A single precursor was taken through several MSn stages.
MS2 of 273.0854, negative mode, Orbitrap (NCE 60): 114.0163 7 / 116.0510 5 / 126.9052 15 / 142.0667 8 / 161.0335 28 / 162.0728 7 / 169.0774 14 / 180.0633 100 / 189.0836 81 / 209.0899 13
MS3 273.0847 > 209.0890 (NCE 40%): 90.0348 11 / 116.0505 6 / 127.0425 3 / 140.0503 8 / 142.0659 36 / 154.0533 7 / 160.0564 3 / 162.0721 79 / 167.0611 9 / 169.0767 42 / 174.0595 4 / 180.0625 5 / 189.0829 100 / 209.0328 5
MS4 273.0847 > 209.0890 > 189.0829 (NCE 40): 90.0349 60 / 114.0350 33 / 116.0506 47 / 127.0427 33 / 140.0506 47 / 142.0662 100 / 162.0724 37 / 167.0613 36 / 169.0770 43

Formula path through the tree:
C12H12F3N2O2- -(CHFO2)-> C11H11F2N2- -(FH)-> C11H10FN2-
ADDUCT	[M-H]-
FORMULA	C12H13F3N2O2
SMILES	O=C(O)C1CCN(c2ccc(C(F)(F)F)cn2)CC1
